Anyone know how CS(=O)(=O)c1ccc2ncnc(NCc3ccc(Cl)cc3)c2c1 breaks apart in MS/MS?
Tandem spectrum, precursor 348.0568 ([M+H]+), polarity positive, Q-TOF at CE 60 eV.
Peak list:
+++ (above 30% of base peak):
125.0160 [C7H6Cl+]
++ (5-30%):
89.0393 [C7H5+] / 99.0000
Ion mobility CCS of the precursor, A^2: 185.2
